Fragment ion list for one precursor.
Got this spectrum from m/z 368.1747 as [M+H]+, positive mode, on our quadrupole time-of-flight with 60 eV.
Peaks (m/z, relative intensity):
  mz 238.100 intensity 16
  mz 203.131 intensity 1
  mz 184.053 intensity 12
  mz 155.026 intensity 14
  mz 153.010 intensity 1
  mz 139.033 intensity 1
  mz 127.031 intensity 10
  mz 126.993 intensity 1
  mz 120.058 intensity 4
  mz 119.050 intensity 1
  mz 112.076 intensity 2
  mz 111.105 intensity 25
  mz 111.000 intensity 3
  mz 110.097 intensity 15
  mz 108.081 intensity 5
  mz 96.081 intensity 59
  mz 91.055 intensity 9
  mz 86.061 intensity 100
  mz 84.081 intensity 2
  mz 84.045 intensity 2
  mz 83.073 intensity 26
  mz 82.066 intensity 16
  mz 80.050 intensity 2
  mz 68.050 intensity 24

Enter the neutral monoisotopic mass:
367.1663
Which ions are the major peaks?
96.081 C6H10N+, 86.061 C4H8NO+, 83.073 C5H9N+
Which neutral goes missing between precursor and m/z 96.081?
C12H17ClN2O3
Anyone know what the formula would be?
C18H26ClN3O3
Structural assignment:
O=C(NC1CCN(CCOc2ccc(Cl)cc2)CC1)C1CC(O)CN1
Compound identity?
N-{1-[2-(4-chlorophenoxy)ethyl]piperidin-4-yl}-4-hydroxypyrrolidine-2-carboxamide
